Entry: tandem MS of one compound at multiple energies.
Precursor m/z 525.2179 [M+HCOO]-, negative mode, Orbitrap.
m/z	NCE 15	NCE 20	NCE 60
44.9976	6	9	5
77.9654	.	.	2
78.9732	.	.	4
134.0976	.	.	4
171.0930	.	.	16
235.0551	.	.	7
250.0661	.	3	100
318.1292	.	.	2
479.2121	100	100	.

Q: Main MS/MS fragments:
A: 479.2121 C26H31N4O3S-, 171.0930 C11H11N2-
Q: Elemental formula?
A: C26H32N4O3S
Q: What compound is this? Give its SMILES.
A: c1(C)cc(C)cc(C)c1NC(=O)C1CCN(S(=O)(=O)c2c(C)nn(-c3ccccc3)c2C)CC1
Q: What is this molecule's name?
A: 1-[(3,5-DIMETHYL-1-PHENYL-1H-PYRAZOL-4-YL)SULFONYL]-N-(2,4,6-TRIMETHYLPHENYL)PIPERIDINE-4-CARBOXAMIDE
